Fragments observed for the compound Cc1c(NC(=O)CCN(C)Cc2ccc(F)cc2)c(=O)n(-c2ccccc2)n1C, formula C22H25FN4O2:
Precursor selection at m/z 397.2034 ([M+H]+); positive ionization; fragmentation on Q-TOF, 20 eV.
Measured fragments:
# small, up to 5%
109.0449 [C7H6F+]; 204.1137 [C11H14N3O+]
# medium, 5 to 30%
152.0871 [C9H11FN+]; 240.1133 [C14H14N3O+]
# large, over 30%
258.1241 [C14H16N3O2+]; 397.2040 [C22H26FN4O2+]
CCS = 191.5
